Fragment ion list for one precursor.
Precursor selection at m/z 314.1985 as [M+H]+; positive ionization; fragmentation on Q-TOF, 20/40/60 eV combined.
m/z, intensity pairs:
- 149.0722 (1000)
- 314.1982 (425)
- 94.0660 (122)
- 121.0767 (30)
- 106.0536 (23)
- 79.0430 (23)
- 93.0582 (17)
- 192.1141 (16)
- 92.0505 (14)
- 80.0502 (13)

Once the [M+H]+ adduct is accounted for, M = 314.1985 - 1.0073 = 313.1912 Da.
Within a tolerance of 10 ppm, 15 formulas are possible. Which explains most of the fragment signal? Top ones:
C14H24FN5O2 -0.6 ppm, 100%
C9H25ClFN9 +2.2 ppm, 85%
C15H28N3O2P -2.2 ppm, 100%
C17H23N5O +3.1 ppm, 100%
C14H27N5OS -7.7 ppm, 100%
Coverage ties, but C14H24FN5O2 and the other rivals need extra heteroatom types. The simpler C17H23N5O is right (+3.1 ppm; RDBE 9).
Product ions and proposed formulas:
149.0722 C8H9N2O+, loss of C9H15N3
121.0767 C7H9N2+, loss of C10H15N3O
94.0660 C6H8N+, loss of C11H16N4O
Annotated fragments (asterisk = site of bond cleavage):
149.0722 *C(=O)c1ccc(N(C)C)nc1
121.0767 *c1ccc(N(C)C)nc1
Taken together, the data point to CN(C)c1ccc(C(=O)N2CCCC(c3nccn3C)C2)cn1 (C17H23N5O).
